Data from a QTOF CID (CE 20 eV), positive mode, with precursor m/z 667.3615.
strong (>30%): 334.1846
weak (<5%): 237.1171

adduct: [2M+H]+
neutral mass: 333.1776
formula: C14H22F3N5O
fragments: 334.1846 C14H23F3N5O+
